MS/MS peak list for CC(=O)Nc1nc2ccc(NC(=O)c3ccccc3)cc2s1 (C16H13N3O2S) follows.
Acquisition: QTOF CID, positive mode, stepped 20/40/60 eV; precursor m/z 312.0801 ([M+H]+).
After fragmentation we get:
<mz>77.0386 105.0336 138.0248 164.0275 165.0361 167.0275 192.0229 270.0702 312.0806</mz>
<RelativeIntensity>16 33 7 5 17 14 3 100 32</RelativeIntensity>
Collision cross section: 177.0
